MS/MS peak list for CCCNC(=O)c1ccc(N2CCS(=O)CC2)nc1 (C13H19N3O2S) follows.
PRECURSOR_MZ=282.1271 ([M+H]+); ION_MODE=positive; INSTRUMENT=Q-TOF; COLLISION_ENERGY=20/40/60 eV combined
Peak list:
strong (>30%): 206.129 264.117
medium (5-30%): 77.006 78.034 118.053 119.060 121.040 145.040 147.056 149.017 179.028 192.113 204.113 236.086 282.127
